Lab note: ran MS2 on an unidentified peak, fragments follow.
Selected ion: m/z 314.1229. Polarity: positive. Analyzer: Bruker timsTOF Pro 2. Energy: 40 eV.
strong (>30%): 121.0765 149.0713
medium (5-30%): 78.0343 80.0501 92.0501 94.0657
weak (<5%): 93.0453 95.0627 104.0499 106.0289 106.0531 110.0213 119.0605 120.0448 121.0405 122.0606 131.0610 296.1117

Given [M+H]+, one obtains M = 314.1229 - 1.0073 = 313.1156 Da.
Elemental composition C13H14F3N5O (+1.8 ppm, RDBE 8), picked from 37 formulas within 10 ppm.
Subformula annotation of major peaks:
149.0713 C8H9N2O+, loss of C5H6F3N3
121.0765 C7H9N2+, loss of C6H6F3N3O
121.0405 C6H5N2O+, loss of C7H10F3N3
104.0499 C7H6N+, loss of C6H9F3N4O
78.0343 C5H4N+, loss of C8H11F3N4O
Structural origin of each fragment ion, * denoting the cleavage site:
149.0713 *C(=O)c1cccnc1N(C)C
121.0765 *c1cccnc1N(C)C
121.0405 *NC(=O)c1cccnc1*
78.0343 *c1cccnc1*
Matched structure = 2-(dimethylamino)-N-[1-(2,2,2-trifluoroethyl)-1H-pyrazol-4-yl]pyridine-3-carboxamide, C13H14F3N5O, CN(C)c1ncccc1C(=O)Nc1cnn(CC(F)(F)F)c1
